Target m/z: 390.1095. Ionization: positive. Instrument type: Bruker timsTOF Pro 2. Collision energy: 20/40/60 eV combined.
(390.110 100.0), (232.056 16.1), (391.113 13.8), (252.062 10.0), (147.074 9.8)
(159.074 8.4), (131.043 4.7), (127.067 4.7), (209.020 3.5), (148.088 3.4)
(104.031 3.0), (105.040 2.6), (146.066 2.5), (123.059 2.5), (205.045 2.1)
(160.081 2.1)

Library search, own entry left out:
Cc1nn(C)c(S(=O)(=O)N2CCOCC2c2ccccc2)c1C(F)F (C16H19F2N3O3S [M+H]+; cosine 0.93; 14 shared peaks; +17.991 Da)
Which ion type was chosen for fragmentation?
[M+H]+
Exact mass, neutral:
389.1021
Which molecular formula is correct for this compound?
C16H18F3N3O3S
Which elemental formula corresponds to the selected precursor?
C16H19F3N3O3S+
Major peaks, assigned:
147.074 C6H9F2N2+
Proposed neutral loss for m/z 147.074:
C10H10FNO3S
Structure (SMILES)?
Cc1nn(C)c(S(=O)(=O)N2CCOCC2c2cccc(F)c2)c1C(F)F
Common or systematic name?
4-{[4-(difluoromethyl)-1,3-dimethyl-1H-pyrazol-5-yl]sulfonyl}-3-(3-fluorophenyl)morpholine
